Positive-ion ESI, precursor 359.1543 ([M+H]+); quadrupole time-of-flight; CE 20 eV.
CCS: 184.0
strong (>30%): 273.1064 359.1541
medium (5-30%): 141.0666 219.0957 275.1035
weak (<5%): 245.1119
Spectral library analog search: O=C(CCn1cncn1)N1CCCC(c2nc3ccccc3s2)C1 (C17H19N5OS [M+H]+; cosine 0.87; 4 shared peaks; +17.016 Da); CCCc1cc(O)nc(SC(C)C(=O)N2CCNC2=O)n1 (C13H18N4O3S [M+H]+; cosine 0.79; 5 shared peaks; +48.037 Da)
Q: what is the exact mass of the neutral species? 358.1463
Formula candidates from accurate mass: C18H22N4O2S (+1.9 ppm), C10H18F4N8O2 (-5.2 ppm), C13H22F4N4OS (+5.5 ppm); 78 CHNOPSFCl formulas within 10 ppm
Give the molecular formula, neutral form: C18H22N4O2S
For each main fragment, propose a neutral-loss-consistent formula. 273.1064 C15H17N2OS+; 219.0957 C12H15N2S+; 141.0666 C6H9N2O2+
Neutral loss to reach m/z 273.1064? C3H6N2O
Which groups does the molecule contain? amide, imide, urea, thioether, benzene ring, imidazole
Please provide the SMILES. n1(-c2ccccc2C(C)C)ccnc1SC(C)C(=O)N1CCNC1=O
Can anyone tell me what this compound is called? 1-[2-({1-[2-(propan-2-yl)phenyl]-1H-imidazol-2-yl}sulfanyl)propanoyl]imidazolidin-2-one
